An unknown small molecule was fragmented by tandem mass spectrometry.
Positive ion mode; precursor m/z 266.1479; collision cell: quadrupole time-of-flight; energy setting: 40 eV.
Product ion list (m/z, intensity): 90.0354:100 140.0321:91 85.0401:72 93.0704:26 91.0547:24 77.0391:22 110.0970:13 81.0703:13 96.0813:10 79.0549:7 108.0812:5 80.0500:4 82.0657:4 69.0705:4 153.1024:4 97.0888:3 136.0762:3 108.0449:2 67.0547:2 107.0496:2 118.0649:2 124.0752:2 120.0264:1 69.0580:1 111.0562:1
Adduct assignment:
[M+H]+
Annotated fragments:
140.0321 C4H5F3NO+; 93.0704 C7H9+; 85.0401 C3H5N2O+
m/z 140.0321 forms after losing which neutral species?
C7H14N2
Molecular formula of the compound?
C11H18F3N3O
Rings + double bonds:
3
What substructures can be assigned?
primary amine; urea; pyrrolidine; trifluoromethyl
Deduced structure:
CN(CC(F)(F)F)C(=O)N1CC(N)C2(CCC2)C1
